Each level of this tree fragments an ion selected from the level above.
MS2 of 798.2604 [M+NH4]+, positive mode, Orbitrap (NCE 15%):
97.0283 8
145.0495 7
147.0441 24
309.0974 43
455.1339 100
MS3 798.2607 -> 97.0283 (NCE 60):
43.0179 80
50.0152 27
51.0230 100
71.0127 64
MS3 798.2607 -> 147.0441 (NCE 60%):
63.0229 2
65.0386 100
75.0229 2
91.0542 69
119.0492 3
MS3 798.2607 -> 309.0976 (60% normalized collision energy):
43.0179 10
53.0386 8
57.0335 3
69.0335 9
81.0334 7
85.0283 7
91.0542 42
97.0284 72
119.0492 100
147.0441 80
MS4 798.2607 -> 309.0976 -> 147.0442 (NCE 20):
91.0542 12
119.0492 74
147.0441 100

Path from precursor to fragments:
C39H44NO17+ -(C34H39NO15)-> C5H5O2+
C39H44NO17+ -(C30H37NO15)-> C9H7O2+
C39H44NO17+ -(C24H27NO10)-> C15H17O7+ -(C6H10O5)-> C9H7O2+
Anyone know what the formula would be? C39H40O17. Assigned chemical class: Hydroxycinnamic acids and derivatives. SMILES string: O=C(C=Cc1ccc(O)cc1)OCC1OC(OC2(CO)OC(CO)C(OC(=O)C=Cc3ccc(O)cc3)C2O)C(OC(=O)C=Cc2ccc(O)cc2)C(O)C1O. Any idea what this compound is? Myricadenin A.
